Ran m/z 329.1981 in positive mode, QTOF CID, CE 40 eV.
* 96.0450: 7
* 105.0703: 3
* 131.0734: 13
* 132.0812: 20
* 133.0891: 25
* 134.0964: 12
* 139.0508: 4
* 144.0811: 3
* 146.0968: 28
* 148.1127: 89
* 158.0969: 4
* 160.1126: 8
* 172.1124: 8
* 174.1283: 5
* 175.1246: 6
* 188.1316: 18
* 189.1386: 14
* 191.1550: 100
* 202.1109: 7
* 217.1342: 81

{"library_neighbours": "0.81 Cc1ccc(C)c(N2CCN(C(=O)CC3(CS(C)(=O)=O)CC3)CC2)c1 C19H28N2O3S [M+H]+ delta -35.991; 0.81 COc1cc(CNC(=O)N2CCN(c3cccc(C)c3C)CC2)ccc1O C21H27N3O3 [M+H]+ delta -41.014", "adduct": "[M+H]+", "formula": "C18H24N4O2", "fragments": "217.1342 C13H17N2O+, 191.1550 C12H19N2+, 189.1386 C12H17N2+, 188.1316 C12H16N2+, 148.1127 C10H14N+, 146.0968 C10H12N+, 133.0891 C9H11N+, 132.0812 C9H10N+", "smiles": "Cc1cc(CNC(=O)N2CCN(c3cccc(C)c3C)CC2)no1"}
